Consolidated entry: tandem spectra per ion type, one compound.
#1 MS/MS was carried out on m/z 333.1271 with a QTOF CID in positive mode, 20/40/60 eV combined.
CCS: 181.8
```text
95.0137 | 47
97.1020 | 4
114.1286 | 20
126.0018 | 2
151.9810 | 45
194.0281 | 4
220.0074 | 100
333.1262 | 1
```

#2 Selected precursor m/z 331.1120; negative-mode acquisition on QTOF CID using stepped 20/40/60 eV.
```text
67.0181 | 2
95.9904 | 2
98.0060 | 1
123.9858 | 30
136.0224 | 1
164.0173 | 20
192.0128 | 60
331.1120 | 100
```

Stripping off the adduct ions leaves 332.1198 from 333.1271 as [M+H]+, 332.1193 from 331.1120 as [M-H]-.
1. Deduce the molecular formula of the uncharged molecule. C17H20N2O3S
2. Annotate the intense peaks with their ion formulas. from the [M+H]+ precursor, 220.0074 C10H6NO3S+; 151.9810 C6H2NO2S+; 114.1286 C7H16N+; 97.1020 C7H13+; 95.0137 C5H3O2+
3. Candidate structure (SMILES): CC1CCC(NC(=O)c2sccc2NC(=O)c2ccoc2)CC1
